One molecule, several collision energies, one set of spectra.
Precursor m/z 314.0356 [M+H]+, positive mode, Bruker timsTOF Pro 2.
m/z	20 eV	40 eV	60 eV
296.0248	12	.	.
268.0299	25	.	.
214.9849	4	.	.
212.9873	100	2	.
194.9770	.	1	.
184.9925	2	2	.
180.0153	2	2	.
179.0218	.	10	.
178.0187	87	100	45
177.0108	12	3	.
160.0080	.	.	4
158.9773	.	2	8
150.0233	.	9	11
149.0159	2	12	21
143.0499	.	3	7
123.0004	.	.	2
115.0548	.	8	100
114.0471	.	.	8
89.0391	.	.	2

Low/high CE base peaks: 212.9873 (C10H7Cl2O+) / 115.0548 (C9H7+).
fragments: 296.0248 C14H12Cl2NO2+, 268.0299 C13H12Cl2NO+, 212.9873 C10H7Cl2O+, 177.0108 C10H6ClO+, 150.0233 C9H7Cl+, 149.0159 C9H6Cl+, 115.0548 C9H7+
formula: C14H13Cl2NO3
smiles: O=C(NC1(C(=O)O)CC1)C1CC1c1ccc(Cl)cc1Cl
